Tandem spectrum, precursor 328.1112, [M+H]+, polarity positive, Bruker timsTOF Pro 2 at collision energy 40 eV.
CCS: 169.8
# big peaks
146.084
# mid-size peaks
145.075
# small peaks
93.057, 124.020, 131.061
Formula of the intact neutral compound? C17H17N3O2S. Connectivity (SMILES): c1ccn2cc(CS(=O)c3ccc(NC(C)=O)cc3)nc2c1C.
